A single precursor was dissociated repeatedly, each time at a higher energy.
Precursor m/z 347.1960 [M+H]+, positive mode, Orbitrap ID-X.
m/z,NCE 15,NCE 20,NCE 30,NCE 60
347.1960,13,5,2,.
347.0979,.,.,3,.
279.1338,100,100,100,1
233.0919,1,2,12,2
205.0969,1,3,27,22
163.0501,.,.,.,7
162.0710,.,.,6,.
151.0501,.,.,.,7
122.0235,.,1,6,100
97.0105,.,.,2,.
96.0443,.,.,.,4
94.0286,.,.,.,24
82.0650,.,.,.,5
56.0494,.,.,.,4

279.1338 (C14H19N2O4+) dominates at low energy and 122.0235 (C6H4NO2+) at high energy.
Question: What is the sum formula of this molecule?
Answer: C19H26N2O4
Question: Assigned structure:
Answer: CCOC(=O)C1CCN(C(=O)c2ccnc(OC3CCCC3)c2)CC1
